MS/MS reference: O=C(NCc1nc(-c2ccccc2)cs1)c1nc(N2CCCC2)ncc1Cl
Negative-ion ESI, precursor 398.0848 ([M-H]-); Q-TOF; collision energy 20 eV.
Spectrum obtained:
Dominant [> 30 %]: 398.0868	215.0281	160.0236
Intermediate [5–30 %]: 160.0304
